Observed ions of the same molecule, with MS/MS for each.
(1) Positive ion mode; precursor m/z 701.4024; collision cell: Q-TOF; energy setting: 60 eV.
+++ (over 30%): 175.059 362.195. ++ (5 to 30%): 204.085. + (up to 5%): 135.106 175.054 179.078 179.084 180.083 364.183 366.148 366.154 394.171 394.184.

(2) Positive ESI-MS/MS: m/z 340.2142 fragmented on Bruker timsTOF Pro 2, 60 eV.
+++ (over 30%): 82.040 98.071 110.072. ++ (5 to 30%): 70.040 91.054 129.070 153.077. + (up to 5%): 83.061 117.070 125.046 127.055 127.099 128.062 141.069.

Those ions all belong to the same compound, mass 339.2066 from 701.4024 as [2M+Na]+, 339.2069 from 340.2142 as [M+H]+.
FORMULA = C19H25N5O
FRAGMENTS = from the [2M+Na]+ precursor, 362.195 C19H25N5NaO+; 204.085 C7H11N5NaO+; 175.059 C6H8N4NaO+
SMILES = CCn1cnnc1CNC(=O)N1CC2CCCCC21c1ccccc1
